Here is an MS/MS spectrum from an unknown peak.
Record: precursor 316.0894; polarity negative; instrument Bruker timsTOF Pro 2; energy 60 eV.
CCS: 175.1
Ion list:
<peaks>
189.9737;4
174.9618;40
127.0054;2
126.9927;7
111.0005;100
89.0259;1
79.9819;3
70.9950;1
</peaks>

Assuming [M-H]-, subtracting the adduct gives 316.0894 + 1.0073 = 317.0967 Da for the neutral.
Mass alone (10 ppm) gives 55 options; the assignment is C13H20ClN3O2S, error +0.6 ppm, RDBE 5.
Taking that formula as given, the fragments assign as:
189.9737 C6H5ClNO2S-, loss of C7H14N2
174.9618 C6H4ClO2S-, loss of C7H15N3
111.0005 C6H4Cl-, loss of C7H15N3O2S
Substructure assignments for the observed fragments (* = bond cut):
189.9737 *NS(=O)(=O)c1ccc(Cl)cc1
174.9618 *S(=O)(=O)c1ccc(Cl)cc1
111.0005 *c1ccc(Cl)cc1
Structure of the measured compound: 4-chloro-N-[(1,4-dimethylpiperazin-2-yl)methyl]benzene-1-sulfonamide, C13H20ClN3O2S, N1(C)CCN(C)CC1CNS(=O)(=O)c1ccc(Cl)cc1.
